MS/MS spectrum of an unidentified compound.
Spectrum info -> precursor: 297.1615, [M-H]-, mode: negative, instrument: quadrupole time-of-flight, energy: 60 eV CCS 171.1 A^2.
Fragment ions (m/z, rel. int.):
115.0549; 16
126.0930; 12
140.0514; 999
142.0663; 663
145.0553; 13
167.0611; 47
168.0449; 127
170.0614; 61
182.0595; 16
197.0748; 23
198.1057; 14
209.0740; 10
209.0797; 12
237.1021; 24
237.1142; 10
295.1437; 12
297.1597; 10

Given [M-H]-, one obtains M = 297.1615 + 1.0073 = 298.1688 Da.
Note: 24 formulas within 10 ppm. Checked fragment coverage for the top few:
C15H23FN2O3 -1.7 ppm, 53%
C9H24FN6O2P +1.8 ppm, 40%
C18H22N2O2 +2.2 ppm, 98%
C8H20F2N8O2 +3.5 ppm, 49%
C11H19FN8O +7.3 ppm, 86%
Fragment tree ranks C18H22N2O2 first (+2.2 ppm, RDBE 9).
Proposed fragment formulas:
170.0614 C11H8NO-, loss of C7H13NO
168.0449 C11H6NO-, loss of C7H15NO
167.0611 C11H7N2-, loss of C7H14O2
142.0663 C10H8N-, loss of C8H13NO2
140.0514 C10H6N-, loss of C8H15NO2
Annotated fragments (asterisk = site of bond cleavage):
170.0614 *C(=O)c1c[nH]cc1-c1ccccc1
168.0449 *C(=O)c1c[nH]cc1-c1ccccc1
142.0663 *c1c[nH]cc1-c1ccccc1
140.0514 *c1c[nH]cc1-c1ccccc1
The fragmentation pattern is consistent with O=C(c1c[nH]cc1-c1ccccc1)N1CCC(CCCO)C1, formula C18H22N2O2.
No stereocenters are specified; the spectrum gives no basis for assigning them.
